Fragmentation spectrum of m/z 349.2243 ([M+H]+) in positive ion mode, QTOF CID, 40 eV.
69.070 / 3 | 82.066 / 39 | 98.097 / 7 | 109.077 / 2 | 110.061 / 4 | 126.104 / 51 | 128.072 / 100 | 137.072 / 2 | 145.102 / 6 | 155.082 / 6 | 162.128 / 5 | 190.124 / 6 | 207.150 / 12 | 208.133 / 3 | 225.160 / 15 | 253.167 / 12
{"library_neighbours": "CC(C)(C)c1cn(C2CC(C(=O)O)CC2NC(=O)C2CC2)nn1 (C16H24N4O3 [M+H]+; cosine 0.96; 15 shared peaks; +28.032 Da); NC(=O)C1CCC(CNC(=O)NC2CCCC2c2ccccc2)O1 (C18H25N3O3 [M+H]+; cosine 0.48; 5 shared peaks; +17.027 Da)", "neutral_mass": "348.2161", "formula": "C18H28N4O3", "rdbe": "7", "smiles": "CC(C)(C)c1cn(C2CC(C(=O)O)CC2NC(=O)C2CCCC2)nn1"}
